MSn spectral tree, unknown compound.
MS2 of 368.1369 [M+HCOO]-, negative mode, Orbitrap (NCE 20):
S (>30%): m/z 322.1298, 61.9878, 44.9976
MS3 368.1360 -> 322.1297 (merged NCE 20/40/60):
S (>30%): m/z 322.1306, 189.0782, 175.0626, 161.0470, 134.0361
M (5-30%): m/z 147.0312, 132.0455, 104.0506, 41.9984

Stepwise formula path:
C18H18N5O4- -(CH2O2)-> C17H16N5O2-
Q: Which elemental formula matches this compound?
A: C17H17N5O2
Q: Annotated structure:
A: O=C(Cn1cnc2nc3n(c2c1=O)CCC3)NCc1ccccc1
